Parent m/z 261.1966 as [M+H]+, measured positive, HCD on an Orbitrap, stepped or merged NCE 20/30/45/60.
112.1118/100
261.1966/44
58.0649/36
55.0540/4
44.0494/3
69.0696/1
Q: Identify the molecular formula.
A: C16H24N2O
Q: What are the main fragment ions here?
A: 112.1118 C7H14N+; 58.0649 C3H8N+; 55.0540 C4H7+
Q: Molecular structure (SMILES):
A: Cc1cccc(C)c1NC(=O)CN1CCCCCC1
Q: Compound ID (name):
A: Pincainide
